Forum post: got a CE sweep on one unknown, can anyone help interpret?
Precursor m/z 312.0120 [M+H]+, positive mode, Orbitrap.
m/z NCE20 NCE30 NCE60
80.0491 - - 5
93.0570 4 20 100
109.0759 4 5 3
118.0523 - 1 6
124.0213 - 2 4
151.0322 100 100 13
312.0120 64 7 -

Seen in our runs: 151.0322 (C7H7N2S+) tops the low-energy scan, 93.0570 (C6H7N+) tops the high-energy scan.
- Main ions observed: 151.0322 C7H7N2S+, 93.0570 C6H7N+
- Which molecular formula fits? C13H11Cl2N3S
- Proposed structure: c1(Cl)cc(Cl)ccc1NC(=S)NCc1ccncc1
- Proper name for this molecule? 1-(2,4-dichlorophenyl)-3-(pyridin-4-ylmethyl)thiourea
